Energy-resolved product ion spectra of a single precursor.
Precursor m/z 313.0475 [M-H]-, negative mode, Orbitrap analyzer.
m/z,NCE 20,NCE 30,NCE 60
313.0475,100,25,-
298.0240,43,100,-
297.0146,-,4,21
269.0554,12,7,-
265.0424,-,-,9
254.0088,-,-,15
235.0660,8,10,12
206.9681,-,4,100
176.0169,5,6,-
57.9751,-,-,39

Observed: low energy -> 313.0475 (C16H13N2OS2-) base peak; high energy -> 206.9681 (C8H3N2OS2-) base peak.
Question: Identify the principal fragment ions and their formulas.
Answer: 298.0240 C15H10N2OS2-; 297.0146 C15H9N2OS2-; 206.9681 C8H3N2OS2-
Question: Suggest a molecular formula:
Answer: C16H14N2OS2
Question: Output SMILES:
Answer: c1(C(=O)Nc2ccc3nc(SC)sc3c2)ccccc1C
